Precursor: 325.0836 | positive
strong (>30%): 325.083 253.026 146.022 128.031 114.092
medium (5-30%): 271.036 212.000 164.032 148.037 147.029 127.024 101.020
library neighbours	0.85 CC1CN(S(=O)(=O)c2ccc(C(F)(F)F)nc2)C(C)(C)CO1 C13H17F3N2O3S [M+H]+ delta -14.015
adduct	[M+H]+
candidate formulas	C12H15F3N2O3S (+2.4 ppm), C18H16N2S2 (+2.6 ppm), C8H14F5N4O2P (-3.5 ppm); 86 CHNOPSFCl formulas within 10 ppm
formula	C12H15F3N2O3S
smiles	CC1CCOCCN1S(=O)(=O)c1ccc(C(F)(F)F)nc1
instrument	Bruker timsTOF Pro 2
collision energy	20/40/60 eV combined
ccs	163.2
